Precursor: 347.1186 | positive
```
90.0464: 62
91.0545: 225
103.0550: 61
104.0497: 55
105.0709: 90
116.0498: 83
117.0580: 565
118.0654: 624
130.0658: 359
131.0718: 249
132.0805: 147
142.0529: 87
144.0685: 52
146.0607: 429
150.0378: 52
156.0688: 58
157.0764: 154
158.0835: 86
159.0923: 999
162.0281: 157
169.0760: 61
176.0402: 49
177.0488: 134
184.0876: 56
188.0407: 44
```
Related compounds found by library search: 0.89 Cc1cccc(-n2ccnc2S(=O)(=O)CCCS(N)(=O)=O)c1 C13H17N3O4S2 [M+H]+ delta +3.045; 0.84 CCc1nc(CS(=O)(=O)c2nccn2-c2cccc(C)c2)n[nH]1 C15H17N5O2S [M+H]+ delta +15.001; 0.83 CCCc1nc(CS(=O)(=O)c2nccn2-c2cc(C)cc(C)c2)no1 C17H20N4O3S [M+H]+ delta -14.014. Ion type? [M+H]+. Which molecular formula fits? C16H18N4O3S. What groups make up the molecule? sulfone; benzene ring; imidazole. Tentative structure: Cc1cccc(-n2ccnc2S(=O)(=O)Cc2noc(C(C)C)n2)c1. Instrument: Bruker timsTOF Pro 2. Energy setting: 60 eV.
